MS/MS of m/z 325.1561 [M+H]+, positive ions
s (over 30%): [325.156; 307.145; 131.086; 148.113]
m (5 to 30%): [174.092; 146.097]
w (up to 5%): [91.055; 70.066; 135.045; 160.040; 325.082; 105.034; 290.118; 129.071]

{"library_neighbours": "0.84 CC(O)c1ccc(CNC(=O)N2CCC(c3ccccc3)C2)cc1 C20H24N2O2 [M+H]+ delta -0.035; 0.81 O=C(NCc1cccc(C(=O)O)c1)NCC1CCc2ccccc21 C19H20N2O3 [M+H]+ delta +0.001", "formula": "C19H20N2O3", "diagnostic_ions": "105.034 = benzoyl; 91.055 = benzyl/tropylium", "groups": "carboxylic acid; urea; benzene ring", "smiles": "O=C(NCc1cccc(C(=O)O)c1)NCC1CC1c1ccccc1", "instrument": "Bruker timsTOF Pro 2", "collision_energy": "20 eV"}
